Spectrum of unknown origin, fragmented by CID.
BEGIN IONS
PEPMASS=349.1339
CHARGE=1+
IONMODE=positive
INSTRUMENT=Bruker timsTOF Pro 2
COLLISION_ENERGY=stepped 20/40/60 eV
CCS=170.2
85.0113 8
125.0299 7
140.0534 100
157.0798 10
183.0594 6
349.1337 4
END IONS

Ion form [M+H]+; neutral M computed as 349.1339 - 1.0073 = 348.1266.
How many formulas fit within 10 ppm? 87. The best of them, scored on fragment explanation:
C13H21FN4O4S -0.4 ppm, 100%
C14H25N2O4PS -1.8 ppm, 100%
C15H25ClN2O3S -2.3 ppm, 100%
C16H20N4O3S +2.9 ppm, 100%
Fragment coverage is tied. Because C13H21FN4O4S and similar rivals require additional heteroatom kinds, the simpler C16H20N4O3S is chosen (+2.9 ppm; RDBE 9).
Assign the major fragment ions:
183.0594 C8H11N2OS+, loss of C8H10N2O2
157.0798 C7H13N2S+, loss of C9H8N2O3
140.0534 C7H10NS+, loss of C9H11N3O3
125.0299 C6H7NS+, loss of C10H14N3O3
Substructure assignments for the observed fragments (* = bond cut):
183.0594 *C(=O)NC(C)c1csc(CC)n1
157.0798 *NC(C)c1csc(CC)n1
140.0534 *C(C)c1csc(CC)n1
Compound: CCc1nc(C(C)NC(=O)NCCc2ccc([N+](=O)[O-])cc2)cs1; Formula: C16H20N4O3S
Stereochemistry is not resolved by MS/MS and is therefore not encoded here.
